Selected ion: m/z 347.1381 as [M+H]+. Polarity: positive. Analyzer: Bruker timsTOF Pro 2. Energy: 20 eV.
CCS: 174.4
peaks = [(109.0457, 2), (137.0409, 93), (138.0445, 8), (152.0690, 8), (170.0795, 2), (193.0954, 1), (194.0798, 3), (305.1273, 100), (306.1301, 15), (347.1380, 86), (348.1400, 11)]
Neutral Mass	346.1304
Precursor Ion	C16H19F4N2O2+
Fragments	305.1273 C14H17F4N2O+, 152.0690 C6H9F3N+
Neutral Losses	C2H2O (ketene) to 305.1273
Formula	C16H18F4N2O2
Rdbe	7
Groups	amide; benzene ring; piperidine; trifluoromethyl; aryl fluoride
Smiles	CC(=O)N1CC(NC(=O)c2ccc(F)c(C)c2)CCC1C(F)(F)F
